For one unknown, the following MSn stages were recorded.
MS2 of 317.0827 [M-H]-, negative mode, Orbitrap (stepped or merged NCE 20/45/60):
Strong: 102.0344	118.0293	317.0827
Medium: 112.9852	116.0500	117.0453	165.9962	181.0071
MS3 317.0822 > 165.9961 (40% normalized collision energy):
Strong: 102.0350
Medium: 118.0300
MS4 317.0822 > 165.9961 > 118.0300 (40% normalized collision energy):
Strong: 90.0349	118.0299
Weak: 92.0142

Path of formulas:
C13H13N6O2S- -(C6H9N5)-> C7H4NO2S- -(OS)-> C7H4NO-
1. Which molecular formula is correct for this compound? C13H14N6O2S
2. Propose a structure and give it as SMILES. N#Cc1ccc(S(=O)(=O)NC2CCc3nnnn3CC2)cc1
